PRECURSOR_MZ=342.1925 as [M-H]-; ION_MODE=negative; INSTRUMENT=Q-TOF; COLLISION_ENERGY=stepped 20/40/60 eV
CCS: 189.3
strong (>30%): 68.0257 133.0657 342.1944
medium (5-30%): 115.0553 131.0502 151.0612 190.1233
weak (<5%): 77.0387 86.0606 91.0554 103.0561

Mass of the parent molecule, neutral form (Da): 343.2008. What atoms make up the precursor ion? C18H24N5O2-. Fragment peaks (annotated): 190.1233 C12H16NO-, 151.0612 C6H7N4O-, 133.0657 C9H9O-, 131.0502 C9H7O-, 115.0553 C9H7-, 103.0561 C8H7-, 86.0606 C4H8NO-, 68.0257 C2H2N3-. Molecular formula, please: C18H25N5O2. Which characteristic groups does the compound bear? urea, benzene ring, morpholine. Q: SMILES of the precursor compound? CC(Cn1cncn1)NC(=O)N1CCOC(CCc2ccccc2)C1.
